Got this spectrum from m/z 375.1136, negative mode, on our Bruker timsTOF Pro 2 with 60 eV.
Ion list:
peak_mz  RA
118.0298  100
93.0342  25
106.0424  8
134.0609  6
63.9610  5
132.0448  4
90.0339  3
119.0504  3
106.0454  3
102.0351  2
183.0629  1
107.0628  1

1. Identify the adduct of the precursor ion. [M-H]-
2. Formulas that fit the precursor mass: C11H19F3N4O7 (+0.8 ppm), C17H20N4O4S (+0.9 ppm), C11H21N8O3PS (+3.7 ppm), C22H17FN2O3 (-3.8 ppm), C14H22Cl2N6O2 (+7.3 ppm); 127 CHNOPSFCl formulas within 10 ppm
3. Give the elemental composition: C17H20N4O4S
4. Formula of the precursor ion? C17H19N4O4S-
5. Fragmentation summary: 134.0609 C8H8NO-; 132.0448 C8H6NO-; 118.0298 C7H4NO-; 90.0339 C6H4N-; 63.9610 O2S-
6. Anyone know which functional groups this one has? sulfonamide; benzene ring; pyrazole
7. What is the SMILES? C1(NS(=O)(=O)Cc2noc3ccccc23)CCOC1c1cnn(CC)c1
